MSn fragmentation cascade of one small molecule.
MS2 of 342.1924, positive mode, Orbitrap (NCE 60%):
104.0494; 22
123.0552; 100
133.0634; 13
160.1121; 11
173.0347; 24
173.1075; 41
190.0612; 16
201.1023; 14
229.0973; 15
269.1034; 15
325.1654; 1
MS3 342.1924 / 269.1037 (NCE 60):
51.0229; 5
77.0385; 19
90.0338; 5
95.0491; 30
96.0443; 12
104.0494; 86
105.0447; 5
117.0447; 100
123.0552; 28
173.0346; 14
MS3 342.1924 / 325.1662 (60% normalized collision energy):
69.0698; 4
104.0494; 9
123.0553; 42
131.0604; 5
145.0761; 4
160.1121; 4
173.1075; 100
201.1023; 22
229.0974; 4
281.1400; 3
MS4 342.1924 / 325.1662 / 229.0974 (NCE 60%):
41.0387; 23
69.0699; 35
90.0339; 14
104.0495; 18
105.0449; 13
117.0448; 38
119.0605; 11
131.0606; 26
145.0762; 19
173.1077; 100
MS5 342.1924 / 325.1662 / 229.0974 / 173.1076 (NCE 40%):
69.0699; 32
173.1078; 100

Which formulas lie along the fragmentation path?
C18H24N5O2+, minus C4H11N gives C14H13N4O2+
C18H24N5O2+, minus H3N gives C18H21N4O2+, minus C5H8N2 gives C13H13N2O2+, minus C2O2 gives C11H13N2+
1. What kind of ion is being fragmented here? [M+H]+
2. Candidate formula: C18H23N5O2
3. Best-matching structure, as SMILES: Cc1cc(C(=O)Nc2ccc(C(N)=O)c(N3CCCCC3)c2)n(C)n1
